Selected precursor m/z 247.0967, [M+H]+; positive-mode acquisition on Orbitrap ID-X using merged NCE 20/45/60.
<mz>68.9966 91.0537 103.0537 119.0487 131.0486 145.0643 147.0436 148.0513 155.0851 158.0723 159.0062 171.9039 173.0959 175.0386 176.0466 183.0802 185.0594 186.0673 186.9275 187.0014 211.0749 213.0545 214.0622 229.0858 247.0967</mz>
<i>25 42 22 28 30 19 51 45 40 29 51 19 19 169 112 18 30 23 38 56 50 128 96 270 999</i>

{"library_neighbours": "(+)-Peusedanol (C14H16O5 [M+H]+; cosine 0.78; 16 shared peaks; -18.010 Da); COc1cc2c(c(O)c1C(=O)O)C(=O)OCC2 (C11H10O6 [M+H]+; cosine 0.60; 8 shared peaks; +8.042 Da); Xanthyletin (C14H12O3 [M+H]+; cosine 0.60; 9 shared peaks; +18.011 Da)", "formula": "C14H14O4", "precursor_ion": "C14H15O4+", "class": "Phenylpropanoids and polyketides > Coumarins and derivatives > Pyranocoumarins", "name": "Decursinol, (-)-", "smiles": "CC1(C)Oc2cc3oc(=O)ccc3cc2CC1O", "main_genus": "Angelica"}
